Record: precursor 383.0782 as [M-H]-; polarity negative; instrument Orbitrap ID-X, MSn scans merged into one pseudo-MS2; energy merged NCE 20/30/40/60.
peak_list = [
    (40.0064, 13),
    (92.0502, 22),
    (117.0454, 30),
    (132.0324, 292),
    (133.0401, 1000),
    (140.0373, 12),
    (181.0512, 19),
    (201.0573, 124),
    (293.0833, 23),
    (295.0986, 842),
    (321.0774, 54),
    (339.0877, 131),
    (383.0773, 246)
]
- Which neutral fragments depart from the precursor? CO2 (carbon dioxide) to 339.0877
- Formula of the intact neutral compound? C18H13FN4O5
- Structure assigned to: 5-((4-(4-Carboxyanilino)-5-fluoropyrimidin-2-yl)amino)-2-hydroxybenzoic acid
- Candidate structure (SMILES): O=C(O)c1ccc(Nc2nc(Nc3ccc(O)c(C(=O)O)c3)ncc2F)cc1
